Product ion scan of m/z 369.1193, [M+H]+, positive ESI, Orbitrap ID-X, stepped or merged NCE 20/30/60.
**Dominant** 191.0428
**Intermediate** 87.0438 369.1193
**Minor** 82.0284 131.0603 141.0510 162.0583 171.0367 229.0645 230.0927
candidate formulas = C8H20ClF3N8OS (-0.3 ppm), C13H19F3N4O3S (-2.6 ppm), C19H12N8O (-3.8 ppm), C12H25N4O3PS2 (+4.0 ppm); 60 CHNOPSFCl formulas within 5 ppm
formula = C13H19F3N4O3S
fragments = 191.0428 C7H6F3N2O+
groups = amide; sulfonamide; piperidine; pyrazole; trifluoromethyl
smiles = Cc1nn(CC(F)(F)F)cc1C(=O)N1CCCC(CS(N)(=O)=O)C1
